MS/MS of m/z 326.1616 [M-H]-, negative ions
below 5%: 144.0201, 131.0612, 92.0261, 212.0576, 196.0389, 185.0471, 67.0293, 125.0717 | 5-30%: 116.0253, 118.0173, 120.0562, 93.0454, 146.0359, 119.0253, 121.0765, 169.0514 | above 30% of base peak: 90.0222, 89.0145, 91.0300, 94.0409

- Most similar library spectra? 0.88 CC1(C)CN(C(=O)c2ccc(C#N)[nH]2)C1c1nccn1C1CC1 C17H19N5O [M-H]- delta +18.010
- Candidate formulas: C12H22ClN9 (+0.6 ppm), C17H21N5O2 (-2.0 ppm), C12H24F3N5S (-4.8 ppm), C9H26ClN9S (-9.7 ppm); 28 CHNOPSFCl formulas within 10 ppm
- Which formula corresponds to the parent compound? C17H21N5O2
- Precursor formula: C17H20N5O2-
- What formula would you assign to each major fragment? 120.0562 C6H6N3-; 116.0253 C6H2N3-; 91.0300 C5H3N2-; 90.0222 C5H2N2-; 89.0145 C5HN2-
- Proposed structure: COCCn1ccnc1C1N(C(=O)c2ccc(C#N)[nH]2)CC1(C)C
- Common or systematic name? 5-{2-[1-(2-methoxyethyl)-1H-imidazol-2-yl]-3,3-dimethylazetidine-1-carbonyl}-1H-pyrrole-2-carbonitrile
- MS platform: Bruker timsTOF Pro 2
- Collision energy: 60 eV
- CCS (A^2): 178.2
